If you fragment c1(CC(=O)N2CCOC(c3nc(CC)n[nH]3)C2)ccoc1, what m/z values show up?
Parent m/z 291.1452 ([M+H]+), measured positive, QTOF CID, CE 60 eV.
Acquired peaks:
>30%	81.0340 [C5H5O+] 112.0874 [C5H10N3+]
5-30%	140.0823 [C6H10N3O+] 111.0796 124.0872 [C6H10N3+] 97.0641 72.0450 [C3H6NO+] 98.0718 [C4H8N3+] 138.0904 [C8H12NO+] 86.0603 [C4H8NO+] 122.0718 [C6H8N3+] 139.0981 [C6H11N4+] 137.0830 [C6H9N4+] 71.0614 151.0983 [C7H11N4+]
<5%	84.0558 [C3H6N3+] 110.0716 [C5H8N3+] 83.0489 [C5H7O+] 138.0670 [C6H8N3O+] 78.0342 [C5H4N+]
CCS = 162.7
